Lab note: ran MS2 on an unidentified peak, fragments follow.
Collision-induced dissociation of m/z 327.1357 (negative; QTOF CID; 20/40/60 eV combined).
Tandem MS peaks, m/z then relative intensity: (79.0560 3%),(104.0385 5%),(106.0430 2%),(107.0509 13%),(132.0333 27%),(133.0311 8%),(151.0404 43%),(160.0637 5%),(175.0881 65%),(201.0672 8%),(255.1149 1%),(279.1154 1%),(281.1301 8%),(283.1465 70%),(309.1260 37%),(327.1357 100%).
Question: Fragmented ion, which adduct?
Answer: [M-H]-
Question: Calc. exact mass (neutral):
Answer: 328.1423
Question: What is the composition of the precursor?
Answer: C18H19N2O4-
Question: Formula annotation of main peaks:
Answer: 283.1465 C17H19N2O2-; 175.0881 C10H11N2O-; 151.0404 C8H7O3-
Question: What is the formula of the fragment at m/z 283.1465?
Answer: C17H19N2O2-
Question: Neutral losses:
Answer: CO2 (carbon dioxide) to 283.1465
Question: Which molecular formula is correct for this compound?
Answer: C18H20N2O4
Question: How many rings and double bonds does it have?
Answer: 10
Question: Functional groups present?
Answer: carboxylic acid; amide; benzene ring
Question: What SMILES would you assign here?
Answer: CC(C)c1nc2cc(NC(=O)C3CC=CCC3C(=O)O)ccc2o1
